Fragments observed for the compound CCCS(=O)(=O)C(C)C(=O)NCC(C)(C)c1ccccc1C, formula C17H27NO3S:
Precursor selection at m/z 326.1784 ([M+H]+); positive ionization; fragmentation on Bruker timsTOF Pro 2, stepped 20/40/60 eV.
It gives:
**S (30-100%)** 105.070	234.116 [C10H20NO3S+]
**M (5-30%)** 72.081 [C4H10N+]	77.039 [C6H5+]	79.055 [C6H7+]	103.055	112.076	119.086 [C9H11+]	127.100 [C7H13NO+]	147.117 [C11H15+]	163.043 [C6H11O3S+]	180.069 [C6H14NO3S+]	216.106 [C10H18NO2S+]	326.179 [C17H28NO3S+]
**W (0-5%)** 109.089 [C7H11N+]	142.087
Collision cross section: 173.8
